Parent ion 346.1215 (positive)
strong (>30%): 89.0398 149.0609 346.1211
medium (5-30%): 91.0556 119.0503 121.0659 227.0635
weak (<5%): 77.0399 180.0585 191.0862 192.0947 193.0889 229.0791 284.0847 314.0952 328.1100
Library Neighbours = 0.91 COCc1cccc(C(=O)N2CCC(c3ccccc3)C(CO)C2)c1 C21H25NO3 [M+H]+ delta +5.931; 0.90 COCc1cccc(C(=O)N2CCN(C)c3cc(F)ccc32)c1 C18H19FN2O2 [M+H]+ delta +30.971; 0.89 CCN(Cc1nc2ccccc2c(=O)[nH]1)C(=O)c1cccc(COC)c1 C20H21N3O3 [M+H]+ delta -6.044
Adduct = [M+H]+
Formula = C19H20ClNO3
Precursor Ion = C19H21ClNO3+
Smiles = c1(COC)cccc(C(=O)N2CCOC(c3cccc(Cl)c3)C2)c1
Instrument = Bruker timsTOF Pro 2
Collision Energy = 20/40/60 eV combined
Ccs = 184.7
